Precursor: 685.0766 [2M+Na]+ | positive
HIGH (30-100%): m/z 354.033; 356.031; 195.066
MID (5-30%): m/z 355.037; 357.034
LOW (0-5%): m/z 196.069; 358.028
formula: C17H14ClNO2S
instrument: Bruker timsTOF Pro 2
collision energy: 20/40/60 eV combined
ccs: 242.9
